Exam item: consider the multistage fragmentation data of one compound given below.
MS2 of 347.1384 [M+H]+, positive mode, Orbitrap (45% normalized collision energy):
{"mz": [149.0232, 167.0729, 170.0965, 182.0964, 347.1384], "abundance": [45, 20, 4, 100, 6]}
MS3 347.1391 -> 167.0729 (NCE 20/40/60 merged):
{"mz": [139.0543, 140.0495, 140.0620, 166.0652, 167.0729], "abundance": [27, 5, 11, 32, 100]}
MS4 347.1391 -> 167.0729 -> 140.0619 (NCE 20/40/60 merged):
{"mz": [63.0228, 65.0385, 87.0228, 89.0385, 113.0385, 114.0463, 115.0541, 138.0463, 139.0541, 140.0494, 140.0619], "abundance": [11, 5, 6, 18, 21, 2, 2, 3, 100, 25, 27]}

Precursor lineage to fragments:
C21H19N2O3+ -(C9H10NO3)-> C12H9N+ -(CHN)-> C11H8+
Formula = C21H18N2O3
Name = N-{[2-(3-METHYLPHENYL)PYRIDIN-3-YL]METHYL}-2H-1,3-BENZODIOXOLE-5-CARBOXAMIDE
Smiles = n1cccc(CNC(=O)c2ccc3c(c2)OCO3)c1-c1cccc(C)c1
